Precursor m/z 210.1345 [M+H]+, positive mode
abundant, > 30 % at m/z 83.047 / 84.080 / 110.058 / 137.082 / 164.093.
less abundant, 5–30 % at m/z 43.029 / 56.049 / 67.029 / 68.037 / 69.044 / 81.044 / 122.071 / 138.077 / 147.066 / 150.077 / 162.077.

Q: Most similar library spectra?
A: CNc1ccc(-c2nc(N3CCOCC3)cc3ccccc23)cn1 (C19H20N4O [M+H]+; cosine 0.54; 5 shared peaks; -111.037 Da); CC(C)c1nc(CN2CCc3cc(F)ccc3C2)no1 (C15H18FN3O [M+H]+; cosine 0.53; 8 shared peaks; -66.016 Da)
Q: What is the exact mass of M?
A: 209.1277
Q: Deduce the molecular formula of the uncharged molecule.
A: C9H15N5O
Q: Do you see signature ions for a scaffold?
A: 84.080 = tetrahydropyridinium (piperidine type)
Q: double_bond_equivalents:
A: 5
Q: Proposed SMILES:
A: N=c1nc(N2CCCCC2)cc(N)n1O
Q: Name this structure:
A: minoxidil
Q: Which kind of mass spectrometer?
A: Orbitrap ID-X
Q: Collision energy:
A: NCE 60%
